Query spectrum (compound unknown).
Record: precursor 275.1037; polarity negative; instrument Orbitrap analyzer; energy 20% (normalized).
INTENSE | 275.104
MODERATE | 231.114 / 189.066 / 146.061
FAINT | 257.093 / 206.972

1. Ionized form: [M-H]-
2. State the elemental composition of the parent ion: C14H15N2O4-
3. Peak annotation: 257.093 C14H13N2O3-; 231.114 C13H15N2O2-; 189.066 C10H9N2O2-; 146.061 C9H8NO-
4. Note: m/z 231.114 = C13H15N2O2-
5. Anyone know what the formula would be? C14H16N2O4
6. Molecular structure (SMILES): N1C(=O)CCc2cc(C(=O)NCCCC(=O)O)ccc21
